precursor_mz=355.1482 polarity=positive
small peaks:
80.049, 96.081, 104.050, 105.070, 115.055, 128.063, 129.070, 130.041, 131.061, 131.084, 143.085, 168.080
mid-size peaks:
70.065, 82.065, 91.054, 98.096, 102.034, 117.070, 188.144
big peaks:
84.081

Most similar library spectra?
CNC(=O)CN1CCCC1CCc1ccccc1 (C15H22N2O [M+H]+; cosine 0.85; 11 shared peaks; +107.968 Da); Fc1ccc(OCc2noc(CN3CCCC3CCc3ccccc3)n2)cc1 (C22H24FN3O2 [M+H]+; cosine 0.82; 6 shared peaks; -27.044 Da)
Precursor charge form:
[M+H]+
Formula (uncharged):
C20H22N2O2S
Which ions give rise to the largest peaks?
91.054 C7H7+; 84.081 C5H10N+; 82.065 C5H8N+
Compound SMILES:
N#Cc1ccccc1S(=O)(=O)N1CCC(CCc2ccccc2)CC1
Instrument:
Bruker timsTOF Pro 2
CE:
60 eV
Collision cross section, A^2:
184.5
